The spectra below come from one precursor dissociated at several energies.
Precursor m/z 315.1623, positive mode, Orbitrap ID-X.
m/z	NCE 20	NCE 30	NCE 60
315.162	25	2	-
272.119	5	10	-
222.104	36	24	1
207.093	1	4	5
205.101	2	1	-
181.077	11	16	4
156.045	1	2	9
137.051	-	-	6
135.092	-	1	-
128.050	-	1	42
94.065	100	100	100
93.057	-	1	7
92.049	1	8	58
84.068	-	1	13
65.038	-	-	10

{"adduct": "[M+H]+", "formula": "C17H19FN4O", "smiles": "Cc1nc(C(=O)N2CCN(Cc3cccnc3)CC2)ccc1F"}
